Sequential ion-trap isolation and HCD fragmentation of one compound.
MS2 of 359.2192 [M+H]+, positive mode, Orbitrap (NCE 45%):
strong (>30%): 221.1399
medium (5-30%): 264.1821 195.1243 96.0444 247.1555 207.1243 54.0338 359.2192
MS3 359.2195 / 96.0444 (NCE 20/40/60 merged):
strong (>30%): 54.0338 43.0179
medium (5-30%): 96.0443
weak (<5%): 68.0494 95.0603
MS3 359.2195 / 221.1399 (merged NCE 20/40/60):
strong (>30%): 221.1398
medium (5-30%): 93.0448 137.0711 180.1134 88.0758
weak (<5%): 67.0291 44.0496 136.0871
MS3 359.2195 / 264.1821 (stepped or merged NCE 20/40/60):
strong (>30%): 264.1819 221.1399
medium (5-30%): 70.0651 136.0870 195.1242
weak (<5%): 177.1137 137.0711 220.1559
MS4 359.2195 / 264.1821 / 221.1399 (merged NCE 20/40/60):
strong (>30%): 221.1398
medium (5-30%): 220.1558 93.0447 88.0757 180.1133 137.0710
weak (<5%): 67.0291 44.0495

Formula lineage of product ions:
C18H27N6O2+, minus C13H21N5O gives C5H6NO+
C18H27N6O2+, minus C7H10N2O gives C11H17N4O+
C18H27N6O2+, minus C5H5NO gives C13H22N5O+, minus C2H5N gives C11H17N4O+
FORMULA	C18H26N6O2
SMILES	Cc1nc(N2CCOCC2)cc(N2CCN(Cc3cnoc3C)CC2)n1
NAME	4-(2-methyl-6-{4-[(5-methyl-1,2-oxazol-4-yl)methyl]piperazin-1-yl}pyrimidin-4-yl)morpholine
